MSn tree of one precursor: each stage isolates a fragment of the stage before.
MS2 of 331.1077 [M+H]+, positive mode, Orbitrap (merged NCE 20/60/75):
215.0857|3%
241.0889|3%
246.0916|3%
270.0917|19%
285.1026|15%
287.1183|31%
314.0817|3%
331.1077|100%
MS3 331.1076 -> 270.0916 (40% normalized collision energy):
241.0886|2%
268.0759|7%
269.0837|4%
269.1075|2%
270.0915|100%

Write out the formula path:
C20H15N2O3+ -(CH3NO2)-> C19H12NO+
Based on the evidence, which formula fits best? C20H14N2O3. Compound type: Benzopyrans / 1-benzopyrans. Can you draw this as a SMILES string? c1c2oc3cc(N)ccc3c(-c3ccccc3C(=O)O)c-2ccc1=N. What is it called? Rhodamine 110.
